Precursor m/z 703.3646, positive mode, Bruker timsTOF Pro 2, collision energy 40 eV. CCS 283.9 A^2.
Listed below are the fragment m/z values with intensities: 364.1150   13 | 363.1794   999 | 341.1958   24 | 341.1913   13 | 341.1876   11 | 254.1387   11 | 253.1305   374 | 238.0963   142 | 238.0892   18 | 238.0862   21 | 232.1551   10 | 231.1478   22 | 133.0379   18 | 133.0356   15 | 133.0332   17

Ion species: [2M+Na]+. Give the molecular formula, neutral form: C19H24N4O2. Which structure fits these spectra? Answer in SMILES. O=C(NC1CCCCC1)c1ccc(NCc2noc(C3CC3)n2)cc1.
